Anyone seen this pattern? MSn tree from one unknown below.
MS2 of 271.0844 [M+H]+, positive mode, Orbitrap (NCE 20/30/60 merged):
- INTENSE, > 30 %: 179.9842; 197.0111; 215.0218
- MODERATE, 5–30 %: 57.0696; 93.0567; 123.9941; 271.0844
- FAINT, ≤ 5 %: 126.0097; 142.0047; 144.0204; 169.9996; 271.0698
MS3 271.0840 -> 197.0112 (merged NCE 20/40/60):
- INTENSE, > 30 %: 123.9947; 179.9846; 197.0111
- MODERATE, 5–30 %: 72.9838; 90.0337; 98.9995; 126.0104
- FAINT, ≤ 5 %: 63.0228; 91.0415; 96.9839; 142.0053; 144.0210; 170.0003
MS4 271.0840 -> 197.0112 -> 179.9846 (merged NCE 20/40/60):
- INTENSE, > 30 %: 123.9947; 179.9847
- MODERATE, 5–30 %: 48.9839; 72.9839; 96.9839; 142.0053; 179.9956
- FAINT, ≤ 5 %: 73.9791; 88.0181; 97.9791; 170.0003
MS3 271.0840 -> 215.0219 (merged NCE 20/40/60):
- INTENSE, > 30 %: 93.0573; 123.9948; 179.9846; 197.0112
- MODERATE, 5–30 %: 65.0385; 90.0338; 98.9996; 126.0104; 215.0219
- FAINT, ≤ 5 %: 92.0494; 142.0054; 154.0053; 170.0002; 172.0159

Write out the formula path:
C12H16ClN2O3+ -(C4H10O)-> C8H6ClN2O2+ -(H3N)-> C8H3ClNO2+
C12H16ClN2O3+ -(C4H8)-> C8H8ClN2O3+
Formula	C12H15ClN2O3
Smiles	CC(C)(C)NC(=O)Nc1ccc(Cl)c(C(=O)O)c1
